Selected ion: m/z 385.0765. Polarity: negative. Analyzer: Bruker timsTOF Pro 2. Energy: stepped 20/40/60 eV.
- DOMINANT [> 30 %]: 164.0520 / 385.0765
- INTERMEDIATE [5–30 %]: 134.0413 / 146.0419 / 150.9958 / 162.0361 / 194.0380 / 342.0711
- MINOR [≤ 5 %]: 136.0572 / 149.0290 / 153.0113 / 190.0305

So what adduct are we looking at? [M-H]-. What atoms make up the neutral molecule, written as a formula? C20H16ClFN2O3. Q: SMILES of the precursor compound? O=C1CC(C(=O)NC(C)c2cc3cc(Cl)ccc3o2)c2ccc(F)cc2N1.
